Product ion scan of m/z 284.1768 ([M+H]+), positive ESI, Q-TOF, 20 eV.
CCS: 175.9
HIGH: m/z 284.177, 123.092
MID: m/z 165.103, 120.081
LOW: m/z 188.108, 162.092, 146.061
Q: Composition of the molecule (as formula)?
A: C17H21N3O
Q: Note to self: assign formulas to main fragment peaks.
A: 165.103 C9H13N2O+, 123.092 C7H11N2+, 120.081 C8H10N+
Q: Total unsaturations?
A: 9
Q: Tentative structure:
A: Cc1n[nH]c(C)c1C(C)CC(=O)N1Cc2ccccc2C1
